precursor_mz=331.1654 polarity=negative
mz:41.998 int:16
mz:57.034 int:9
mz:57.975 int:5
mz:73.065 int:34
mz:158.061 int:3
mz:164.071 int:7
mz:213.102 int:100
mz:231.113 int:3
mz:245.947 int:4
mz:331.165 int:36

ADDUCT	[M-H]-
NEUTRAL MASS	332.1736
FORMULA	C18H24N2O4
PRECURSOR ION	C18H23N2O4-
FRAGMENTS	213.102 C13H13N2O-, 73.065 C4H9O-, 41.998 CNO-
SMILES	CC(C)(C)OC(=O)N1CC2CC1C(C(=O)O)N2Cc1ccccc1
INSTRUMENT	Orbitrap ID-X
COLLISION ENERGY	NCE 30%
